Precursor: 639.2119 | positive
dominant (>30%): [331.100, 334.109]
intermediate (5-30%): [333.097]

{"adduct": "[2M+Na]+", "formula": "C14H17FN4OS", "instrument": "Bruker timsTOF Pro 2", "collision_energy": "20 eV", "ccs": "237.0"}
